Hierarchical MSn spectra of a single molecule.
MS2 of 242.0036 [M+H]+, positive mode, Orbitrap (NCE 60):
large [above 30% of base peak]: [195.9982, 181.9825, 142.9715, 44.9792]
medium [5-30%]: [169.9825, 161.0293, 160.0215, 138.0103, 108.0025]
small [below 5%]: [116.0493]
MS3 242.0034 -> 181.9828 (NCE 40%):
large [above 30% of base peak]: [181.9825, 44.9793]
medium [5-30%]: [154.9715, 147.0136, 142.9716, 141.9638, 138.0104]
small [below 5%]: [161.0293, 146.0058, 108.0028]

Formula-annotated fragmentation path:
C10H9ClNO2S+ -(C2H4O2)-> C8H5ClNS+
{"formula": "C10H8ClNO2S", "smiles": "C(CC(=O)O)c1nc2cc(Cl)ccc2s1"}
